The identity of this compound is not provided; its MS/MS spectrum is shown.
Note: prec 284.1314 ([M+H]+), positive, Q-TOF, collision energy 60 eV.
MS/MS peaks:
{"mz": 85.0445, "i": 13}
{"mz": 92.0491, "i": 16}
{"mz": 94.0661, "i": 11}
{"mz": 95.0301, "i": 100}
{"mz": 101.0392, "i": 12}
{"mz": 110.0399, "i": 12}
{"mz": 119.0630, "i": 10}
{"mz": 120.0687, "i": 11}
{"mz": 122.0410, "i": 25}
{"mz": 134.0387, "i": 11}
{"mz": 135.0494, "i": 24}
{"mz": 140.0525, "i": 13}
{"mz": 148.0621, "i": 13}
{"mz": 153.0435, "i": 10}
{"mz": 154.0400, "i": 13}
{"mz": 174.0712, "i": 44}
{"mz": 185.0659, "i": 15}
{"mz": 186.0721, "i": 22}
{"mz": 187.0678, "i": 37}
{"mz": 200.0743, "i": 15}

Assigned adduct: [M+H]+. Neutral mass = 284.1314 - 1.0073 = 283.1241 Da.
Only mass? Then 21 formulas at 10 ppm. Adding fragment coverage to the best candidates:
C12H15F2N5O -1.2 ppm, 89%
C15H14FN5 +2.8 ppm, 95%
C12H18FN5S -9.1 ppm, 77%
C15H14FN5 was retained as the molecular formula: +2.8 ppm, RDBE 11, best fragment agreement.
Fragment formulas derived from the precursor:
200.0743 C12H9FN2+, loss of C3H6N3
187.0678 C11H8FN2+, loss of C4H7N3
186.0721 C12H9FN+, loss of C3H6N4
95.0301 C6H4F+, loss of C9H11N5
92.0491 C6H6N+, loss of C9H9FN4
For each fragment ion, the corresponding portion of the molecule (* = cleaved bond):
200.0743 *c1nn(-c2ccc(F)cc2)c2c1CCC2
95.0301 *c1ccc(F)cc1
The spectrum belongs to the C15H14FN5 compound Fc1ccc(-n2nc(Cn3ccnn3)c3c2CCC3)cc1.
